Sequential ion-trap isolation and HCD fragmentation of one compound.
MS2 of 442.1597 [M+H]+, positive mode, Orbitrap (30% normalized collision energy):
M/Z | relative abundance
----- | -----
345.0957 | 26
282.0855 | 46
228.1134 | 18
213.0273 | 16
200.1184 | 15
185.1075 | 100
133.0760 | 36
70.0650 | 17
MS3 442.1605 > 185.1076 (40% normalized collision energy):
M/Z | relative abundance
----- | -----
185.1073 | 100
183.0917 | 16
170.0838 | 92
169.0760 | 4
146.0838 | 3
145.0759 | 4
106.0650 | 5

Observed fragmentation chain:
C21H19F3N7O+ -(C9H6F3N5O)-> C12H13N2+
{"formula": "C21H18F3N7O", "smiles": "Cc1ccc2nc(C3CCCN3C(=O)c3cn(-c4ccc(C(F)(F)F)cn4)nn3)[nH]c2c1"}
